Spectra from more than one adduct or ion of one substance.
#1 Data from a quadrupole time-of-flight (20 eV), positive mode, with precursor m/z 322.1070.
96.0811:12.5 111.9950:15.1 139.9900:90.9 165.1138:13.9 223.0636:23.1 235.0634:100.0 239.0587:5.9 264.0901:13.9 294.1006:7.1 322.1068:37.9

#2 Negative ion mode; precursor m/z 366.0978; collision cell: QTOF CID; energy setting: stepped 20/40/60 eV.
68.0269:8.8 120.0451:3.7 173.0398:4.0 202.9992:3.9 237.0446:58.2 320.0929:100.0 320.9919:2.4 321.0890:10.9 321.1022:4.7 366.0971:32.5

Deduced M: 321.0997 from 322.1070 as [M+H]+, 321.0996 from 366.0978 as [M+HCOO]-.
Determine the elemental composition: C14H16ClN5O2
Which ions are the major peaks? from the [M+HCOO]- precursor, 321.1022 C14H16ClN5O2-; 320.0929 C14H15ClN5O2-; 237.0446 C11H10ClN2O2-; 120.0451 C7H6NO-; 68.0269 C2H2N3-
Write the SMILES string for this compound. c1cnnn1CC1(O)CCCN(C(=O)c2ccc(Cl)cn2)C1
